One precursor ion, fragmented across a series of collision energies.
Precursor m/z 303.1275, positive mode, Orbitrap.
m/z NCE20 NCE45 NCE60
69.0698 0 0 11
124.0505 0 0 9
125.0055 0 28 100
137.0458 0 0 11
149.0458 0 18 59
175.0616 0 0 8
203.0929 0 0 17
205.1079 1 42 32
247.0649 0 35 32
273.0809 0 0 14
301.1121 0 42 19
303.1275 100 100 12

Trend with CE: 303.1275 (C15H19N4OS+) dominant early, 125.0055 (C6H5OS+) dominant late.
ADDUCT: [M+H]+
FORMULA: C15H18N4OS
SMILES: Cc1ccsc1C(=O)Nc1cnc(N2CCCCC2)nc1
NAME: 3-METHYL-N-[2-(PIPERIDIN-1-YL)PYRIMIDIN-5-YL]THIOPHENE-2-CARBOXAMIDE
